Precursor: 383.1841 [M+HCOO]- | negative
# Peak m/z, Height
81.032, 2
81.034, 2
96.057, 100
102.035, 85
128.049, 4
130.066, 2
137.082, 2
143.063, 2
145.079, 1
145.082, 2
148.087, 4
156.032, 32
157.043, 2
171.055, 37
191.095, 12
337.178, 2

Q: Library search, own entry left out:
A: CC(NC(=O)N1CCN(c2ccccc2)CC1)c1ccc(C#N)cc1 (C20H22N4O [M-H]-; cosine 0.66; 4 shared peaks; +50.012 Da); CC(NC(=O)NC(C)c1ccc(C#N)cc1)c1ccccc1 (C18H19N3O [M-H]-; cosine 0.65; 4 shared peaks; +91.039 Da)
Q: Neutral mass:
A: 338.1855
Q: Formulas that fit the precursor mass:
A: C18H22N6O (+1.1 ppm), C10H23F5N6O (+1.6 ppm), C12H24F2N6O3 (-5.6 ppm), C13H28FN4O3P (-7.1 ppm); 36 CHNOPSFCl formulas within 10 ppm
Q: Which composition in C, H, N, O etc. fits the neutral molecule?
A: C18H22N6O
Q: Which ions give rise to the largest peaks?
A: 191.095 C9H11N4O-; 171.055 C10H7N2O-; 148.087 C8H10N3-; 128.049 C9H6N-; 102.035 C7H4N-; 96.057 C4H6N3-
Q: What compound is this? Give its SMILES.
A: CCc1nc2n(n1)CCCC2NC(=O)NC(C)c1cccc(C#N)c1
Q: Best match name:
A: 1-[1-(3-cyanophenyl)ethyl]-3-{2-ethyl-5H,6H,7H,8H-[1,2,4]triazolo[1,5-a]pyridin-8-yl}urea
Q: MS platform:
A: Bruker timsTOF Pro 2
Q: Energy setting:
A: 40 eV
Q: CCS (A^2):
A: 199.1
